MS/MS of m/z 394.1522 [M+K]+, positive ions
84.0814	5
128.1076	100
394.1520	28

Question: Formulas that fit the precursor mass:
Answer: C17H29ClF3NO (+0.2 ppm), C20H25N3O3 (-1.5 ppm), C20H28ClF2N (+3.4 ppm), C15H25N5O5 (+9.8 ppm); 45 CHNOPSFCl formulas within 10 ppm
Question: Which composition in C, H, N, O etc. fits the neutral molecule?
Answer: C20H25N3O3
Question: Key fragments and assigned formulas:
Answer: 128.1076 C7H14NO+, 84.0814 C5H10N+
Question: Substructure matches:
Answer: amide, benzene ring
Question: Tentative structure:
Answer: Cc1ccc(OCC(=O)NC2CCC(Oc3cnccn3)CC2)cc1C
Question: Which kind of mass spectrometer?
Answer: Bruker timsTOF Pro 2
Question: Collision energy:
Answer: 20/40/60 eV combined
Question: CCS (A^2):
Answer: 176.5
